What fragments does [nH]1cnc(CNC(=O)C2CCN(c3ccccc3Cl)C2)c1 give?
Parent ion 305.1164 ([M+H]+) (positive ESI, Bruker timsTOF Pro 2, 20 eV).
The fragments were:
Intense, over 30%	225.0794,305.1167
Moderate, 5 to 30%	81.0456,98.0719,180.0581,207.0690,208.0528
Faint, up to 5%	178.0982,287.1067
